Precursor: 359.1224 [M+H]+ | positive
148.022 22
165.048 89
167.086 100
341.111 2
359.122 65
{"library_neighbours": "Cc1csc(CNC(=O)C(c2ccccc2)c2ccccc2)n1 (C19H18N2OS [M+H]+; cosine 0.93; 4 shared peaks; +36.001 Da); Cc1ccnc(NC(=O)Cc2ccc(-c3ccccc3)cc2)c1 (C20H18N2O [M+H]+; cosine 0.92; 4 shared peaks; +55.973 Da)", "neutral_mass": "358.1140", "formula": "C22H18N2OS", "rdbe": "15", "smiles": "O=C(NCc1nc2ccccc2s1)C(c1ccccc1)c1ccccc1", "instrument": "Bruker timsTOF Pro 2", "collision_energy": "20 eV", "ccs": "186.9"}
